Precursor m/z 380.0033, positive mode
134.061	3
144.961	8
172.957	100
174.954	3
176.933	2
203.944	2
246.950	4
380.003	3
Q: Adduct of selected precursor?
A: [M+H]+
Q: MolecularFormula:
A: C16H11Cl2N3O2S
Q: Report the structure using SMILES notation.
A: c1(OC)ccc(-c2nsc(NC(=O)c3cc(Cl)ccc3Cl)n2)cc1
Q: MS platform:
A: Bruker timsTOF Pro 2
Q: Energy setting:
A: 40 eV
Q: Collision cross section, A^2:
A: 185.2
